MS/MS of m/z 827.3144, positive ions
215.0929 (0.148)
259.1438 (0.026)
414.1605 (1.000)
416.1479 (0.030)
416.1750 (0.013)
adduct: [2M+H]+
formula: C20H23N5O3S
smiles: Cc1cc(C)n(-c2ccc(NC(=O)NCCS(=O)(=O)Cc3ccccc3)cn2)n1
instrument: Bruker timsTOF Pro 2
collision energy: 20/40/60 eV combined
ccs: 284.3
